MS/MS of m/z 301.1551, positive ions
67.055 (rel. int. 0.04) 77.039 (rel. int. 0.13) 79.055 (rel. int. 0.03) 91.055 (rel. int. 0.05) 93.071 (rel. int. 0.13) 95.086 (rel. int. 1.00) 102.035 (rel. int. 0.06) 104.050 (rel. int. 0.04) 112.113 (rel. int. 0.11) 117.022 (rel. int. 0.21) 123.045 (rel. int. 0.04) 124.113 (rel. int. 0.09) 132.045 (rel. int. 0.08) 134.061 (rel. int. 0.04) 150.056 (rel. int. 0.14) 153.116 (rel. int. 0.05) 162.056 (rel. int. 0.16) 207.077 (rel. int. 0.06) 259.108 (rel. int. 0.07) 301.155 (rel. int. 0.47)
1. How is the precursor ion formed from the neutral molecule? [M+H]+
2. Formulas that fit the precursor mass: C17H20N2O3 (+1.4 ppm), C12H26F2N2S2 (-9.1 ppm), C14H24N2O3S (-9.8 ppm); 33 CHNOPSFCl formulas within 10 ppm
3. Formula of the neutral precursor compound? C17H20N2O3
4. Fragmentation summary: 162.056 C9H8NO2+, 117.022 C7H3NO+, 95.086 C7H11+
5. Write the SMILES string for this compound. COc1cc(OCC(=O)NC(C2CC2)C2CC2)ccc1C#N
6. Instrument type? Bruker timsTOF Pro 2
7. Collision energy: stepped 20/40/60 eV
8. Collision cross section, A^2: 180.2
